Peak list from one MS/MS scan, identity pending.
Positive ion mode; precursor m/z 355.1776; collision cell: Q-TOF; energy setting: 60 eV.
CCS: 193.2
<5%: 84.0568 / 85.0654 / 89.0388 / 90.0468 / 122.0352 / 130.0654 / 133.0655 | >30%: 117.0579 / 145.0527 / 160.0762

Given [M+H]+, one obtains M = 355.1776 - 1.0073 = 354.1703 Da.
Accurate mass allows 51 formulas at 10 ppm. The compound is C19H22N4O3 (+3.2 ppm, 11 rings plus double bonds).
Annotated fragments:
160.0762 C10H10NO+, loss of C9H13N3O2
130.0654 C9H8N+, loss of C10H15N3O3; indolylmethyl (quinolinium)
117.0579 C8H7N+, loss of C11H16N3O3
Proposed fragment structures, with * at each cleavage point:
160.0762 *Cc1c[nH]c2ccc(OC)cc12
130.0654 *Cc1c[nH]c2ccc(*)cc12
117.0579 *c1ccc2[nH]cc(*)c2c1
Compound: 2-(5-methoxy-1H-indol-3-yl)-N-{1-[(oxolan-2-yl)methyl]-1H-pyrazol-4-yl}acetamide. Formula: C19H22N4O3. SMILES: COc1ccc2[nH]cc(CC(=O)Nc3cnn(CC4CCCO4)c3)c2c1.
